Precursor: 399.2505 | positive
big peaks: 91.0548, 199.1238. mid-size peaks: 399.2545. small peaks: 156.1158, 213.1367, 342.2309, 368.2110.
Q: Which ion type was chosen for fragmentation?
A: [M+H]+
Q: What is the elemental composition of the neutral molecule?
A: C21H30N6O2
Q: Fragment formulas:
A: 368.2110 C20H26N5O2+; 342.2309 C19H28N5O+; 199.1238 C13H15N2+; 91.0548 C7H7+
Q: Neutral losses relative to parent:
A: CH5N (methylamine) to 368.2110
Q: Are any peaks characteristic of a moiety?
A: 91.0548 = benzyl/tropylium
Q: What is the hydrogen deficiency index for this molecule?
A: 10
Q: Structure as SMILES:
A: CNC(=O)NC1CCN(CC(=O)NCc2c(C)nn(Cc3ccccc3)c2C)C1
Q: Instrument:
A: Bruker timsTOF Pro 2
Q: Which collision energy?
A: stepped 20/40/60 eV
Q: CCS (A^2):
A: 266.3
